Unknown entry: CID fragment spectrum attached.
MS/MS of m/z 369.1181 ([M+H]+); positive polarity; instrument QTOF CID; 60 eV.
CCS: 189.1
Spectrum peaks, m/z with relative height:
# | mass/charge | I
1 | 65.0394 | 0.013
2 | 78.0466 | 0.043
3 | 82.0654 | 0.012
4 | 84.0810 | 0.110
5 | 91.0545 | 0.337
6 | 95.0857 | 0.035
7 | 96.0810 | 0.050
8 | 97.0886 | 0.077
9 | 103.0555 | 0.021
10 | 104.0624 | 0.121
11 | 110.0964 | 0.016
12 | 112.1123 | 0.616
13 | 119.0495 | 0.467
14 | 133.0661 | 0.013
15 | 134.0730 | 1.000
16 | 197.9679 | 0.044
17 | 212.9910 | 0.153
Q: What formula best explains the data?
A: C17H25BrN2O2
Q: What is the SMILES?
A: COc1ccc(C(C)NC(=O)C2NCCCC2(C)C)cc1Br
